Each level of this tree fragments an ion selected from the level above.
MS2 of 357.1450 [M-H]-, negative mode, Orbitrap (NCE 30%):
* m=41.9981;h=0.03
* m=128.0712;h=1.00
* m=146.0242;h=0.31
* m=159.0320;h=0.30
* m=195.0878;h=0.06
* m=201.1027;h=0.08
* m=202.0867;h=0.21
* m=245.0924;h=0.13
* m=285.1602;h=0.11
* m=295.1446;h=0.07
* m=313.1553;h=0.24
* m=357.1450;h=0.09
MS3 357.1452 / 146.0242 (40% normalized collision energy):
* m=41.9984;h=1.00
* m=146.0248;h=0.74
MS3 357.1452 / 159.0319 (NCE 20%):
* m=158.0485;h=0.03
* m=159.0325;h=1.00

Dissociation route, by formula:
C19H21N2O5-, minus C11H17NO3 gives C8H4NO2-
C19H21N2O5-, minus C10H16NO3 gives C9H5NO2-
FORMULA: C19H22N2O5
SMILES: c1cccc2c1C(=O)N(C(C(=O)N1CCC(C)(C(=O)O)C1)C(C)C)C2=O
